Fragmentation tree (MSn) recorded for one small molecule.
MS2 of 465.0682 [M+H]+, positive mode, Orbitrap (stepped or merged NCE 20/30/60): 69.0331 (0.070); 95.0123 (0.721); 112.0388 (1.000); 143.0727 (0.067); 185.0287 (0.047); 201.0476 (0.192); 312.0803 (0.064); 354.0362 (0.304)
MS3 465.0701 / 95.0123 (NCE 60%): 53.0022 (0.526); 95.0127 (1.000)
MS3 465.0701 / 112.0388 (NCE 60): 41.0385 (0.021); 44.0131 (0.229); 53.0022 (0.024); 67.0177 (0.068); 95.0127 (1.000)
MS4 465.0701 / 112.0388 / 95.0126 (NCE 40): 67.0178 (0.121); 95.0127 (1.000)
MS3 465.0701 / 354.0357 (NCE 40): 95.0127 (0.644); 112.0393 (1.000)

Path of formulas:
C22H17N4O4S2+, minus C17H14N4O2S2 gives C5H3O2+
C22H17N4O4S2+, minus C17H11N3O2S2 gives C5H6NO2+, minus H3N gives C5H3O2+
C22H17N4O4S2+, minus C5H5NO2 gives C17H12N3O2S2+
Question: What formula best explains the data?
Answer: C22H16N4O4S2
Question: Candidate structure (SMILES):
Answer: O=C(NC(=S)Nc1cccc2c(NC(=S)NC(=O)c3ccco3)cccc12)c1ccco1
